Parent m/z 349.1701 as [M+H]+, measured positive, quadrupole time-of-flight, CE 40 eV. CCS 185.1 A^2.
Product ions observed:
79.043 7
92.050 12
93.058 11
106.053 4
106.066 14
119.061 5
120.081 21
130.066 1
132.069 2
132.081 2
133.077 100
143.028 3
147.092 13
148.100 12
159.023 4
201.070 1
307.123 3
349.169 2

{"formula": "C17H24N4O2S", "smiles": "c1(CN(C2CC2)S(=O)(=O)c2c(C)nn(C(C)C)c2C)cccnc1"}
